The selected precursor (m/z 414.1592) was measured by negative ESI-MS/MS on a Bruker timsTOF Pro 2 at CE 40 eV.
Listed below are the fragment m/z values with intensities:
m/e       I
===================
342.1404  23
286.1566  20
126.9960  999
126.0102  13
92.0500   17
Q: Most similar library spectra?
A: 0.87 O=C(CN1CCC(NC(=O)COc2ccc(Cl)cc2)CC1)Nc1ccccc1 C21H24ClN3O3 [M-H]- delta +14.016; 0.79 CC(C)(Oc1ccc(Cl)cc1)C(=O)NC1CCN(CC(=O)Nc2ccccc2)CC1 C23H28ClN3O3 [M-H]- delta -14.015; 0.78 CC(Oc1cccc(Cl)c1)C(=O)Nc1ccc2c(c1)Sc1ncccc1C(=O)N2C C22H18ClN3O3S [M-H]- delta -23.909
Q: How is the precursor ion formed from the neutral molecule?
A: [M-H]-
Q: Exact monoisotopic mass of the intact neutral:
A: 415.1663
Q: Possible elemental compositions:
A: C22H26ClN3O3 (+0.5 ppm), C20H27F2NO4S (+8.6 ppm), C19H28Cl2FN5 (-9.9 ppm); 127 CHNOPSFCl formulas within 10 ppm
Q: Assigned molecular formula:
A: C22H26ClN3O3
Q: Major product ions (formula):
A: 126.9960 C6H4ClO-
Q: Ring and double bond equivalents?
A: 11
Q: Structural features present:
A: amide; tertiary amine; benzene ring; piperidine; aryl chloride
Q: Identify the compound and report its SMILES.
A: c1ccc(OC(C)C(=O)NC2CCN(CC(=O)Nc3ccccc3)CC2)c(Cl)c1
